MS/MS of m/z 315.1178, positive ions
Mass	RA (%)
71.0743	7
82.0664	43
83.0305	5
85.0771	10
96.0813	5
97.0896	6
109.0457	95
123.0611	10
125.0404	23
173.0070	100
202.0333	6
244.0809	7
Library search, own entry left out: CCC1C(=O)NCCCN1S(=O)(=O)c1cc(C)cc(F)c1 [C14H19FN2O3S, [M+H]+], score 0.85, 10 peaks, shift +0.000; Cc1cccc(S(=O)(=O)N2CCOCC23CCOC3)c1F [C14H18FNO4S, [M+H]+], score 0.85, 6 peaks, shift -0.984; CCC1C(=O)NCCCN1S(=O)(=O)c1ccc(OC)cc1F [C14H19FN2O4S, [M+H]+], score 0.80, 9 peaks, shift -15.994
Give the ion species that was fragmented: [M+H]+
Proposed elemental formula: C14H19FN2O3S
Key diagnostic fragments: 109.0457 = fluorobenzyl
Q: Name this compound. (3S)-3-ethyl-4-(2-fluoro-6-methylbenzenesulfonyl)-1,4-diazepan-2-one
Proposed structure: CCC1C(=O)NCCCN1S(=O)(=O)c1c(C)cccc1F
MS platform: Bruker timsTOF Pro 2
Energy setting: 40 eV
CCS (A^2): 164.3
